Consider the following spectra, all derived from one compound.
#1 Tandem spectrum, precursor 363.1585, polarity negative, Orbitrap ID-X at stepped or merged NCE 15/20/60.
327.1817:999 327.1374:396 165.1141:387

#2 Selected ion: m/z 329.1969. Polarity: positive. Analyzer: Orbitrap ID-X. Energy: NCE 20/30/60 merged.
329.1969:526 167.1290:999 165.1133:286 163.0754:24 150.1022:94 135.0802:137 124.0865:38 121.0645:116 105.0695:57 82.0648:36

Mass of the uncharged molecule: 328.1891 from 363.1585 as [M+Cl]-, 328.1896 from 329.1969 as [M+H]+.
Formula	C18H24N4O2
Fragments	from the [M+H]+ precursor, 167.1290 C8H15N4+, 165.1133 C8H13N4+, 150.1022 C8H12N3+, 135.0802 C9H11O+, 121.0645 C8H9O+
Name	3-(3-METHOXYPHENYL)-1-[4-(5-METHYL-4H-1,2,4-TRIAZOL-3-YL)PIPERIDIN-1-YL]PROPAN-1-ONE
Smiles	COc1cccc(CCC(=O)N2CCC(c3n[nH]c(C)n3)CC2)c1
